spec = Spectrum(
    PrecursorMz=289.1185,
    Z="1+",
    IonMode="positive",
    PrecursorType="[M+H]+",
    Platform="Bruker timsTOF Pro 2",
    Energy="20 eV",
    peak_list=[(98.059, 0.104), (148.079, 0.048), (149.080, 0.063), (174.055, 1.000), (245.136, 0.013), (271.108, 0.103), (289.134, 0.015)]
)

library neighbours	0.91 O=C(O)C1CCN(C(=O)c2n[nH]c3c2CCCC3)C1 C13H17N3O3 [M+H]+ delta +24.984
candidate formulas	C15H16N2O4 (+0.8 ppm), C12H20ClF3O2 (+2.9 ppm), C7H21ClN6O2S (-8.0 ppm); 37 CHNOPSFCl formulas within 10 ppm
formula	C15H16N2O4
fragments	271.108 C15H15N2O3+, 174.055 C10H8NO2+, 98.059 C5H8NO+
smiles	COc1ccc2[nH]c(C(=O)NC3CC(C(=O)O)C3)cc2c1
